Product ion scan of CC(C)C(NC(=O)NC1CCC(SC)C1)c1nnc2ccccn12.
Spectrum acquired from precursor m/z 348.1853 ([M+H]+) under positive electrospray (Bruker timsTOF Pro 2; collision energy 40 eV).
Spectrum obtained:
>30%: 174.1030
5-30%: 93.0450 120.0561 217.1088
<5%: 72.0812 159.0794
